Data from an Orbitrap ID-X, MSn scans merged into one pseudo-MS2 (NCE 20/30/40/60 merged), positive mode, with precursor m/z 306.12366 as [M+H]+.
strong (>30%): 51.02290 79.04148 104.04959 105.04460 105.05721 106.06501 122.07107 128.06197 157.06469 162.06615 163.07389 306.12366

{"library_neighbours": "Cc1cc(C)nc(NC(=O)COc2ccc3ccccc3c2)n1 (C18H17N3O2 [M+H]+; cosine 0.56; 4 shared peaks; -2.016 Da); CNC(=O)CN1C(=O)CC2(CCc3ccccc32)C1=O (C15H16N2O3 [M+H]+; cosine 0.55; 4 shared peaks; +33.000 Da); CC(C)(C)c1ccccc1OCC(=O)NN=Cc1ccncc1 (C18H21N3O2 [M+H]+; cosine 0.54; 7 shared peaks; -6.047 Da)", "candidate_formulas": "C18H15N3O2 (-0.1 ppm), C8H13F2N9O2 (+1.2 ppm), C8H21FN3O6P (+3.9 ppm); 20 CHNOPSFCl formulas within 5 ppm", "formula": "C18H15N3O2", "precursor_ion": "C18H16N3O2+", "groups": "amide; benzene ring; pyridine", "smiles": "O=C(COc1cccc2ccccc12)NN=Cc1cccnc1"}
